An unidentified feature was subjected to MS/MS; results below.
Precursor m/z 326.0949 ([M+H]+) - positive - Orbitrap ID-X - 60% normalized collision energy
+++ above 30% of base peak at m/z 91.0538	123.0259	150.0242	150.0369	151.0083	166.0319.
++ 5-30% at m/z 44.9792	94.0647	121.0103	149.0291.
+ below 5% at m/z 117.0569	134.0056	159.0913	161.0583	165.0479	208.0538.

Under [M+H]+, neutral M equals 326.0949 - 1.0073 = 325.0876 Da.
Mass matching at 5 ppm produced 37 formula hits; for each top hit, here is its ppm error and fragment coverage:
C12H15F4N3OS +1.3 ppm, 100%
C10H12FN9OS +2.1 ppm, 100%
C17H15N3O2S -2.7 ppm, 100%
Coverage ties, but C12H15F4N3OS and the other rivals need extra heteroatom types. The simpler C17H15N3O2S is right (-2.7 ppm; RDBE 12).
Interpretation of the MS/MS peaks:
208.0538 C9H10N3OS+, loss of C8H6O
165.0479 C8H9N2S+, loss of C9H7NO2
161.0583 C8H7N3O+, loss of C9H9OS
150.0242 C7H6N2S+, loss of C10H10NO2
123.0259 C7H7S+, loss of C10H9N3O2
121.0103 C7H5S+, loss of C10H11N3O2
117.0569 C8H7N+, loss of C9H9N2O2S
91.0538 C7H7+, loss of C10H9N3O2S; benzyl/tropylium
44.9792 CHS+, loss of C16H15N3O2
So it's CSc1ccccc1-c1nnc(NC(=O)Cc2ccccc2)o1, which fits C17H15N3O2S.
